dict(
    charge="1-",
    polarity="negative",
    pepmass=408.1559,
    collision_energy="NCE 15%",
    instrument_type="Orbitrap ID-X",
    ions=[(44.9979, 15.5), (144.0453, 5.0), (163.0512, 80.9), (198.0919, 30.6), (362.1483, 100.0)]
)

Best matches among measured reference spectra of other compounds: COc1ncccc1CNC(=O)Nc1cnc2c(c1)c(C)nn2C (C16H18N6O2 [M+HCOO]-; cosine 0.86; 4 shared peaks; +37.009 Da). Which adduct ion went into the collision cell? [M+HCOO]-. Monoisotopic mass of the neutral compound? 363.1583. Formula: C21H21N3O3. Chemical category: Piperazinoazepines. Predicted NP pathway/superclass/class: Alkaloids / Anthranilic acid alkaloids. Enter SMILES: CC1(C)C=CN2C(=O)C3=CCCN3C(=O)C2CC12Nc1ccccc1C2=O. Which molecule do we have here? Austamide. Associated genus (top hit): Aspergillus.
